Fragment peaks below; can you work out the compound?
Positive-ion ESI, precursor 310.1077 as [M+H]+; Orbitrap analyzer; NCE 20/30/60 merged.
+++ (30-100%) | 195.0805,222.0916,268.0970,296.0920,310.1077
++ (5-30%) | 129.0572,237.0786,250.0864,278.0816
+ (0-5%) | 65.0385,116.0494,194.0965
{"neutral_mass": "309.1001", "precursor_ion": "C18H16NO4+", "fragments": "296.0920 C17H14NO4+; 268.0970 C16H14NO3+; 250.0864 C16H12NO2+; 237.0786 C15H11NO2+; 222.0916 C15H12NO+", "formula": "C18H15NO4", "rdbe": "12", "groups": "ester; phenol; methoxy; benzene ring; pyridine", "smiles": "COC(=O)c1nc(C)c2cc(Oc3ccccc3)ccc2c1O"}
